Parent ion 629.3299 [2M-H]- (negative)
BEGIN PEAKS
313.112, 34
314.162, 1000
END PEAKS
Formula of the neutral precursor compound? C16H21N5O2. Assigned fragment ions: 314.162 C16H20N5O2-. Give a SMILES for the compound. CNC(=O)c1cccc(NCC(=O)Nc2cc(C)nn2C)c1C. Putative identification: 3-({[(1,3-dimethyl-1H-pyrazol-5-yl)carbamoyl]methyl}amino)-N,2-dimethylbenzamide. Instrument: Bruker timsTOF Pro 2. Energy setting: 20 eV. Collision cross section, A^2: 249.8.
